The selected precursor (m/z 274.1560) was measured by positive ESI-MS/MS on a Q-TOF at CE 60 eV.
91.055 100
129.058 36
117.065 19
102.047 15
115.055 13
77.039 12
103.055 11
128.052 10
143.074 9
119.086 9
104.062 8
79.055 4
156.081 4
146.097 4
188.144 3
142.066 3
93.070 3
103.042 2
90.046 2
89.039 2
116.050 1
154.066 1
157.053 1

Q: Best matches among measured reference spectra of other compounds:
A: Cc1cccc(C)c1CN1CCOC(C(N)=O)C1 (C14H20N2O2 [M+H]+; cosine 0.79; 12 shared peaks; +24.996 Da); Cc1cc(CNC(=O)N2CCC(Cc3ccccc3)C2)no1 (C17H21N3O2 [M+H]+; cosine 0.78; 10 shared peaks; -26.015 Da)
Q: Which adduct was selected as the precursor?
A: [M+H]+
Q: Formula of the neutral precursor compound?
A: C15H19N3O2
Q: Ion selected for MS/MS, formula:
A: C15H20N3O2+
Q: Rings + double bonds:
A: 8
Q: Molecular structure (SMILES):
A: n1(-c2cccc(C(C)C)c2)nnc(C(=O)O)c1CCC
